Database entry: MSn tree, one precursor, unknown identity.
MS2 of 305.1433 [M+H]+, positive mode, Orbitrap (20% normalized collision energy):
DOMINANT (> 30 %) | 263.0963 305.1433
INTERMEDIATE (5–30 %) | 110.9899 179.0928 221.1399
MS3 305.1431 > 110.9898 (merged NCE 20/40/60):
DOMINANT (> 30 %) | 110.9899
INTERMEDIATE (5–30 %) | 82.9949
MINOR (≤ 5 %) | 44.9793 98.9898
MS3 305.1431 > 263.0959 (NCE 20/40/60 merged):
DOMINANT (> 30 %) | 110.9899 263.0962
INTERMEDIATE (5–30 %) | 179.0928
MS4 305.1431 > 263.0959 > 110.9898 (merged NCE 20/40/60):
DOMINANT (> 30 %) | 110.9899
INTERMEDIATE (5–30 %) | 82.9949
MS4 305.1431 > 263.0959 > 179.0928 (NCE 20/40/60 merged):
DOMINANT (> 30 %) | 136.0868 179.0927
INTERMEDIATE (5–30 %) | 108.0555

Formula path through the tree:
C15H21N4OS+ -(C10H18N4)-> C5H3OS+
C15H21N4OS+ -(C3H6)-> C12H15N4OS+ -(C7H12N4)-> C5H3OS+
C15H21N4OS+ -(C3H6)-> C12H15N4OS+ -(C4H4S)-> C8H11N4O+
formula	C15H20N4OS
name	4-[4-(PROPAN-2-YL)-4H-1,2,4-TRIAZOL-3-YL]-1-(THIOPHENE-2-CARBONYL)PIPERIDINE
smiles	CC(C)n1cnnc1C1CCN(C(=O)c2cccs2)CC1
